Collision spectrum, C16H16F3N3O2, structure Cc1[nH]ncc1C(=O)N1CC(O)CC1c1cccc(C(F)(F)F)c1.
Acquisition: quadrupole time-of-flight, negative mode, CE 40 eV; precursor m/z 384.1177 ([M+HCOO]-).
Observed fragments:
"mz","rel. int."
"109.041","7"
"166.063","15"
"192.061","29"
"210.072","10"
"210.082","9"
"338.115","100"
"339.113","13"
"339.123","14"
